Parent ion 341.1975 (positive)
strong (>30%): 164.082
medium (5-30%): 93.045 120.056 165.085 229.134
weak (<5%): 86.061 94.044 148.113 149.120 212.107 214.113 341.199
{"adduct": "[M+H]+", "candidate_formulas": "C19H24N4O2 (+0.9 ppm), C14H27F3N4S (-1.8 ppm), C9H25FN10OS (-4.5 ppm), C16H34ClO3P (-9.4 ppm); 38 CHNOPSFCl formulas within 10 ppm", "formula": "C19H24N4O2", "fragments": "164.082 C8H10N3O+, 120.056 C6H6N3+", "smiles": "CC(C)c1cccc(N(C)C(=O)c2ccnc(N3CCOCC3)n2)c1", "name": "N-methyl-2-(morpholin-4-yl)-N-[3-(propan-2-yl)phenyl]pyrimidine-4-carboxamide", "instrument": "Bruker timsTOF Pro 2", "collision_energy": "40 eV", "ccs": "183.2"}
